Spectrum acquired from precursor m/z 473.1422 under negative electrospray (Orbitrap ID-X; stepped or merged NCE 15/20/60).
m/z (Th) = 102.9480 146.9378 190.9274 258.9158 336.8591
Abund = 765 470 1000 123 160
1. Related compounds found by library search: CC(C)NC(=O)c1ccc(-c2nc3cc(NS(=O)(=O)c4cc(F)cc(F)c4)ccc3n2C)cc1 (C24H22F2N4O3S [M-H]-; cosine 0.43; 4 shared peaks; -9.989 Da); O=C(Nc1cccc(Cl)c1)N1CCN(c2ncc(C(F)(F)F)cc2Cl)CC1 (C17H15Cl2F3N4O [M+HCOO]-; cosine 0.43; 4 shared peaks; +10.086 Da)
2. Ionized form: [M+Cl]-
3. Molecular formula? C23H26N4O3S
4. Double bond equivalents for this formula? 13
